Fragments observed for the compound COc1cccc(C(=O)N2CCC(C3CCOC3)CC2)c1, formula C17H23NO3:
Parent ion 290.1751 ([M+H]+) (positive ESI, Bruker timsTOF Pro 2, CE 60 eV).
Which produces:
77.039|100 92.026|82 107.050|77
135.044|32 79.054|8 91.054|4
CCS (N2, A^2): 173.0
